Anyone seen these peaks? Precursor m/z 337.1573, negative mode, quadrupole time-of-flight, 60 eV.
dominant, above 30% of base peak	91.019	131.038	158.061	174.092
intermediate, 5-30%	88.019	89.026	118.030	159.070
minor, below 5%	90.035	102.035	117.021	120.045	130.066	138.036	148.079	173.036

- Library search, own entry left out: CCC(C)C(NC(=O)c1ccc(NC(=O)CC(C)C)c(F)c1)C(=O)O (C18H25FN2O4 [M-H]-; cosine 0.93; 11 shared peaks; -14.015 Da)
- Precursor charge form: [M-H]-
- What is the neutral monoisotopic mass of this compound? 338.1642
- Candidate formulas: C17H29ClF2S (-0.2 ppm), C17H23FN2O4 (+1.2 ppm), C14H28Cl2N4O (+1.7 ppm), C17H23F5O (-6.9 ppm); 43 CHNOPSFCl formulas within 10 ppm
- Which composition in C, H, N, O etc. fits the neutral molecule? C17H23FN2O4
- Which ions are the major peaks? 174.092 C11H12NO-, 173.036 C9H5N2O2-, 158.061 C10H8NO-, 138.036 C7H5FNO-, 131.038 C8H5NO-, 120.045 C7H6NO-, 118.030 C7H4NO-, 88.019 C6H2N-
- Top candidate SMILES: CC(C)CC(=O)Nc1ccc(C(=O)NC(C(=O)O)C(C)C)cc1F
- Name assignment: (2S)-2-{[3-fluoro-4-(3-methylbutanamido)phenyl]formamido}-3-methylbutanoic acid
